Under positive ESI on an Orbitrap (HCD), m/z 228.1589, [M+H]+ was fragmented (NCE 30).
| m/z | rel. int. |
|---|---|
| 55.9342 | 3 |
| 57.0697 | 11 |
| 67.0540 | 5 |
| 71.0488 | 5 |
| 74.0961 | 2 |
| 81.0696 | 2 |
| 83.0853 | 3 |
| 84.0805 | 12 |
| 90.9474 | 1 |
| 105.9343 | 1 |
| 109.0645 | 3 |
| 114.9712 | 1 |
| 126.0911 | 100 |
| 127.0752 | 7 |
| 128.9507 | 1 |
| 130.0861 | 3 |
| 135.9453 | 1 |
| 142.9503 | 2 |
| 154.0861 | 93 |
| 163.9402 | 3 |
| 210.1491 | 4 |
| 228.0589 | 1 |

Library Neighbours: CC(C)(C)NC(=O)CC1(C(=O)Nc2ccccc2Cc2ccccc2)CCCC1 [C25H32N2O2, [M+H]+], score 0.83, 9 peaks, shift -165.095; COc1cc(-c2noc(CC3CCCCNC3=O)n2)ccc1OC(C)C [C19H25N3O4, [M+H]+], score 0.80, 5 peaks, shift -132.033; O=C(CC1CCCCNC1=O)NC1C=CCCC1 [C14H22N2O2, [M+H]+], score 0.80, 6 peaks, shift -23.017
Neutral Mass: 227.1521
Formula: C12H21NO3
Fragments: 154.0861 C8H12NO2+, 127.0752 C7H11O2+, 126.0911 C7H12NO+, 84.0805 C5H10N+, 57.0697 C4H9+
Smiles: CC(C)(C)NC(=O)CC1(C(=O)O)CCCC1
Name: 1-[(tert-butylcarbamoyl)methyl]cyclopentane-1-carboxylic acid
